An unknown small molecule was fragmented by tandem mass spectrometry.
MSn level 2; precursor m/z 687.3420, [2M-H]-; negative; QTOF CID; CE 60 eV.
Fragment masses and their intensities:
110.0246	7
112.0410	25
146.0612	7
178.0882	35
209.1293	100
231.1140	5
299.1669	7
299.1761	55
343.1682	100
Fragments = 343.1682 C19H23N2O4-, 299.1761 C18H23N2O2-, 209.1293 C11H17N2O2-
Formula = C19H24N2O4
Rdbe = 9
Groups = carboxylic acid, amide, lactam, benzene ring
Smiles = CN(Cc1ccc(C(=O)O)cc1)C(=O)C1CC(=O)N(C2CCCC2)C1
